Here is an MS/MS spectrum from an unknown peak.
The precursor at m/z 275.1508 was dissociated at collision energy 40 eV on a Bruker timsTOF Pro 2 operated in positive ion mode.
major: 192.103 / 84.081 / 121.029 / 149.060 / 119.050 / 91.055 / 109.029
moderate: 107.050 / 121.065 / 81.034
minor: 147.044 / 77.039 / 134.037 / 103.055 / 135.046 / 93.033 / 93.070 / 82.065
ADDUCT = [M+H]+
FORMULA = C14H18N4O2
SMILES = CN(Cc1ncnn1C)CC1COc2ccccc2O1
